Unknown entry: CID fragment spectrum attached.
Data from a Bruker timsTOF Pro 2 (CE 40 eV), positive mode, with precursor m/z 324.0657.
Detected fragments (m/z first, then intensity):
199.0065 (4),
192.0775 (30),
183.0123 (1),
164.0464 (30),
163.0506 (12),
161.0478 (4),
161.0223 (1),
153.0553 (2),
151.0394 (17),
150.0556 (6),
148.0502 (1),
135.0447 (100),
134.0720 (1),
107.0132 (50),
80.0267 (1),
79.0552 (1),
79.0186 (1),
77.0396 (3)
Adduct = [M+H]+
Neutral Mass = 323.0576
Precursor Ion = C13H14N3O5S+
Fragments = 199.0065 C8H7O4S+; 135.0447 C8H7O2+; 107.0132 C6H3O2+
Diagnostic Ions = 77.0396 = phenyl
Formula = C13H13N3O5S
Rdbe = 9
Groups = aniline nitrogen, sulfonamide, benzene ring
Smiles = O=S(=O)(Nc1noc(C2CC2)n1)c1ccc2c(c1)OCCO2
